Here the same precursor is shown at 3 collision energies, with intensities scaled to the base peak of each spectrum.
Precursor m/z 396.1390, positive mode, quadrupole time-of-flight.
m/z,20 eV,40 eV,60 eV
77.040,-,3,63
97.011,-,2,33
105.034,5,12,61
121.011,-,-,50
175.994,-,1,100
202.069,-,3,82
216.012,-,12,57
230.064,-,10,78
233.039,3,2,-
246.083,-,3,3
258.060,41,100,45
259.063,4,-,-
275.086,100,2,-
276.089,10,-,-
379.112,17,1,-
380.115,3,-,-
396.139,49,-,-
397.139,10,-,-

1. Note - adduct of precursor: [M+H]+
2. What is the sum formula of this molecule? C21H21N3O3S
3. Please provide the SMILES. CCCC(NC(=O)c1ccccc1)c1nc(-c2ccc(O)c(C(N)=O)c2)cs1
